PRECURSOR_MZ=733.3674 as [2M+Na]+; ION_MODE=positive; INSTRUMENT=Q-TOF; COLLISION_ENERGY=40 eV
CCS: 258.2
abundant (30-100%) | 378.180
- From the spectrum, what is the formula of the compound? C20H25N3O3
- Determine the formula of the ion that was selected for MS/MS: C40H50N6NaO6+
